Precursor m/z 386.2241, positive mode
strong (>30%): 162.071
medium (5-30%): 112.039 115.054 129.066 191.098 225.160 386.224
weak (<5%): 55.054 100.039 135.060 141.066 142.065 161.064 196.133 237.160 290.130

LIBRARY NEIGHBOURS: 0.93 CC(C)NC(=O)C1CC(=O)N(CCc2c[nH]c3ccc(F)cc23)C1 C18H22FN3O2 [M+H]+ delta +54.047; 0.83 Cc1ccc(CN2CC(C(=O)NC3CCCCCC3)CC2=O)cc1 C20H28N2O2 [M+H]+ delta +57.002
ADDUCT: [M+H]+
NEUTRAL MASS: 385.2166
FORMULA: C22H28FN3O2
SMILES: O=C(NC1CCCCCC1)C1CC(=O)N(CCc2c[nH]c3ccc(F)cc23)C1
INSTRUMENT: Orbitrap ID-X
COLLISION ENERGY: stepped or merged NCE 20/30/60
